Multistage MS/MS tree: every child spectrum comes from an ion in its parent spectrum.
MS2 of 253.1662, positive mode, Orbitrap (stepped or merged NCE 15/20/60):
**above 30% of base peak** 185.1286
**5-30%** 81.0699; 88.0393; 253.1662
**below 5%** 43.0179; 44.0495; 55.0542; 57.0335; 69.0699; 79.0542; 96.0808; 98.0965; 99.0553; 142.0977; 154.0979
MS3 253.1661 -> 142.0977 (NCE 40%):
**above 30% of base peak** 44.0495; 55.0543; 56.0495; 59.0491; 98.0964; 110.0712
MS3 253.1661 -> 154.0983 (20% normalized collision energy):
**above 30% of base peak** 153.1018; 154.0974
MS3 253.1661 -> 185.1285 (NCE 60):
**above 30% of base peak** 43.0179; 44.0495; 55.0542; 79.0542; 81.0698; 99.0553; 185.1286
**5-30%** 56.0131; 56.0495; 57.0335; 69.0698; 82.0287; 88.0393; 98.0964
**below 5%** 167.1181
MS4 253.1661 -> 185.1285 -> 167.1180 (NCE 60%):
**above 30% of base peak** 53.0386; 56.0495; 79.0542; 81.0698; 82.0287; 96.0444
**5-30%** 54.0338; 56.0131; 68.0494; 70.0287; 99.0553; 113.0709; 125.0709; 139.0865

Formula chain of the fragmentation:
C12H21N4O2+ -(C3H4N2)-> C9H17N2O2+ -(H2O)-> C9H15N2O+
1. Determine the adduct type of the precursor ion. [M+H]+
2. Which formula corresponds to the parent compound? C12H20N4O2
3. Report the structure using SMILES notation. OCC1CCCN(C(=O)NCCn2ccnc2)C1
